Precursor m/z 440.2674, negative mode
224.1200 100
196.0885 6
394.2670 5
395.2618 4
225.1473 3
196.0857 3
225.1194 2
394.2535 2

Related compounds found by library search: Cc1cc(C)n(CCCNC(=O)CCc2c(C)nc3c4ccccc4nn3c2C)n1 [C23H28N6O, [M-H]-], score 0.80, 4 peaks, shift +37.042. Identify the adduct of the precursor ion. [M+HCOO]-. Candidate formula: C23H33N5O. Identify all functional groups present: amide; tertiary amine; benzene ring; pyrazole; pyrimidine. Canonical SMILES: Cc1nc2c3ccccc3nn2c(C)c1CCC(=O)NCCN(C(C)C)C(C)C. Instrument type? Bruker timsTOF Pro 2. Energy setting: 40 eV. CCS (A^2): 215.5.
